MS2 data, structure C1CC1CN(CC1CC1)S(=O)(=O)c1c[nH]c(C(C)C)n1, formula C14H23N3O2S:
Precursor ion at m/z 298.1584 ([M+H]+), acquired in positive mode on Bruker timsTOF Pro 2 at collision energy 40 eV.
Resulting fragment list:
70.0655/0.07 C4H8N+; 102.0373/0.02 C4H8NS+; 109.0764/0.14 C6H9N2+; 129.0485/0.09 C5H9N2S+; 173.0387/1.00; 190.0657/0.16; 191.0492/0.06
